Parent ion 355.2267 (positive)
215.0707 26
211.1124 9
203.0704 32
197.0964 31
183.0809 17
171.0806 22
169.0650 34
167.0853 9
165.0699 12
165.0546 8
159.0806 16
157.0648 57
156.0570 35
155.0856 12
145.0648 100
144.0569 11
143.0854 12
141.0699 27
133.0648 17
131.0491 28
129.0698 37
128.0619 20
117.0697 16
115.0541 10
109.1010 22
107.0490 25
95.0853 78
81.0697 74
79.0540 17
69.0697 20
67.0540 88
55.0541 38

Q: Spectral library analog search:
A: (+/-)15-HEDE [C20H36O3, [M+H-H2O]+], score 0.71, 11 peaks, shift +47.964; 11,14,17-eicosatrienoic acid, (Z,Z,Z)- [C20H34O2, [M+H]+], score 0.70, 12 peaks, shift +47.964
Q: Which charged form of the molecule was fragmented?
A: [M+H-2H2O]+
Q: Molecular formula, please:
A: C23H34O5
Q: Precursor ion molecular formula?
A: C23H31O3+
Q: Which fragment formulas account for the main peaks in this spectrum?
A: 145.0648 C10H9O+, 95.0853 C7H11+, 67.0540 C5H7+
Q: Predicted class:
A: Phenoxyacetic acid derivatives
Q: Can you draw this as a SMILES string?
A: CCCCCC(O)CCC1C(O)CC2Cc3c(cccc3OCC(=O)O)CC21
Q: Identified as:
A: Treprostinil
Q: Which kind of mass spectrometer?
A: Orbitrap ID-X
Q: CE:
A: NCE 60
